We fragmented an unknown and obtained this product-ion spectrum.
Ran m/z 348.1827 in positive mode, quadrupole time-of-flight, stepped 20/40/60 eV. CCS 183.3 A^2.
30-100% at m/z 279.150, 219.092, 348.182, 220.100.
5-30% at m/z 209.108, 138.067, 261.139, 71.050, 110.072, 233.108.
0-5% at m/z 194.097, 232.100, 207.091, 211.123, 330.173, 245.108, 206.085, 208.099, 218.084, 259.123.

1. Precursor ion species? [M+H]+
2. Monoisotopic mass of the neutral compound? 347.1746
3. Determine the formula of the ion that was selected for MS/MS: C20H22N5O+
4. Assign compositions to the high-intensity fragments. 279.150 C18H19N2O+, 220.100 C15H12N2+, 219.092 C15H11N2+
5. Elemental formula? C20H21N5O
6. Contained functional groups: amide, aniline nitrogen, benzene ring
7. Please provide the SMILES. n1(CCCC(=O)Nc2ccccc2N2CCc3ccccc32)cncn1
